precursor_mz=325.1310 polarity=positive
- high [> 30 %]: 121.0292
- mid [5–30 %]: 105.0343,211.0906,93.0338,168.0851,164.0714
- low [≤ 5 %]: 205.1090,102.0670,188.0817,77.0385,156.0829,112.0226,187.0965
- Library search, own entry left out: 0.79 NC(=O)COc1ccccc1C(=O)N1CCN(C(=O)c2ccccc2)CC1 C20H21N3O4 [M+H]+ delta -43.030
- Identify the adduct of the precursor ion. [M+H]+
- What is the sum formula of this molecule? C17H16N4O3
- Label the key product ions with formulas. 121.0292 C7H5O2+; 105.0343 C7H5O+; 93.0338 C6H5O+
- Structurally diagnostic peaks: 105.0343 = benzoyl, 77.0385 = phenyl
- Which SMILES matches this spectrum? O=C(NCCNc1noc(-c2ccccc2)n1)c1ccc(O)cc1
- Instrument: Bruker timsTOF Pro 2
- CE: 40 eV
- CCS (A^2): 180.4
